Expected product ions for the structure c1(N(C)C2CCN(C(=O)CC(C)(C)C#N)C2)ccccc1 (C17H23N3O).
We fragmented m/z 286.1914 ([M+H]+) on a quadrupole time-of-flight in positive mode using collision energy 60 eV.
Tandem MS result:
peaks = [(70.0660, 32, "C4H8N+"), (77.0390, 10, "C6H5+"), (91.0547, 21, "C7H7+"), (93.0578, 100, "C6H7N+"), (96.0453, 11, "C5H6NO+"), (106.0658, 50, "C7H8N+"), (108.0813, 21, "C7H10N+"), (117.0583, 47, "C8H7N+"), (120.0815, 13, "C8H10N+"), (130.0657, 11, "C9H8N+"), (132.0814, 25, "C9H10N+"), (144.0814, 21, "C10H10N+")]
Ion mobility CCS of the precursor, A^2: 163.9
